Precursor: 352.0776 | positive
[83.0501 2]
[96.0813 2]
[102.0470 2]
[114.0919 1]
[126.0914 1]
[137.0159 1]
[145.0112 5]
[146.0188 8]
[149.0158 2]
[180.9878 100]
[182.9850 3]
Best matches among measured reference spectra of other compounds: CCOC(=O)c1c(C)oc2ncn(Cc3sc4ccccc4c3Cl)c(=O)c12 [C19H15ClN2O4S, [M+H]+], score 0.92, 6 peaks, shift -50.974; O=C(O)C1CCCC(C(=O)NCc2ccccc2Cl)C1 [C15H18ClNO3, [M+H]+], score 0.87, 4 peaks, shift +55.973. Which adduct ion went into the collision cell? [M+H]+. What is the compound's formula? C17H18ClNO3S. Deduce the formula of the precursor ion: C17H19ClNO3S+. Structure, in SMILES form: O=C(Cc1csc2ccc(Cl)cc12)N1CCOCC12CCOC2. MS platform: Bruker timsTOF Pro 2. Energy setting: 60 eV. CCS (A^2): 174.5.
